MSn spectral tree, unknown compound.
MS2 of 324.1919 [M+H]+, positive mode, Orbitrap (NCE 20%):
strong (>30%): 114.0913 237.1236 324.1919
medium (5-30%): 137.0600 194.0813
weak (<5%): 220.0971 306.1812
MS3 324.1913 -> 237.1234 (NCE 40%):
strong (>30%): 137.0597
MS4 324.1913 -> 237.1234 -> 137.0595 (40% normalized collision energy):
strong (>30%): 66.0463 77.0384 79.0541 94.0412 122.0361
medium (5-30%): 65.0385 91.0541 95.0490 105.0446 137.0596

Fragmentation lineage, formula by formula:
C16H26N3O4+ -(C4H9NO)-> C12H17N2O3+ -(C4H8N2O)-> C8H9O2+
Formula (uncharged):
C16H25N3O4
Putative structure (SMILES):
COc1cccc(CNCCN2CCOCC2)c1OCC(N)=O
